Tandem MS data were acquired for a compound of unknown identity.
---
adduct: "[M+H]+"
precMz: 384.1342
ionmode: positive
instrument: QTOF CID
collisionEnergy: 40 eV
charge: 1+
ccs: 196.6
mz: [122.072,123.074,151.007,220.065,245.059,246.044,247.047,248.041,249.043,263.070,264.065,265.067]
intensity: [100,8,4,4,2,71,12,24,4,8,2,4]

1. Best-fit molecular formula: C18H18ClN7O
2. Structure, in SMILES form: O=C(NC1CCCn2ncnc21)c1nc(C2CC2)n(-c2ccccc2Cl)n1
